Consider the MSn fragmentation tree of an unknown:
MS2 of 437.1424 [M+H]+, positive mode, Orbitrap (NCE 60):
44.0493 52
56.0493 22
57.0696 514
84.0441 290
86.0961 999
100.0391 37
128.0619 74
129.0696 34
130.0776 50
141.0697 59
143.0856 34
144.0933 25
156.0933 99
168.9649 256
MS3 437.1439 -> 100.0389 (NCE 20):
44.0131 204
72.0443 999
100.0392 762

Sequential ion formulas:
C21H30BrN2O3+ -(C17H24BrNO)-> C4H6NO2+
{"formula": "C21H29BrN2O3", "smiles": "CC(C)CN1CC(C(=O)NCC2(c3ccc(Br)cc3)CCOCC2)CC1=O"}
